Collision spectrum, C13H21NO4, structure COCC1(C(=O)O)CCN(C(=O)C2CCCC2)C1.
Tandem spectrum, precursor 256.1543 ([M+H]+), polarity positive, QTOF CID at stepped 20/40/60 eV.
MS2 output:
Ion m/z  rel. int. %
69.0699  20
82.0650  5
83.0490  6
97.0648  5
110.0603  36
113.0600  5
114.0916  2
142.0870  13
160.0974  100
256.1550  21
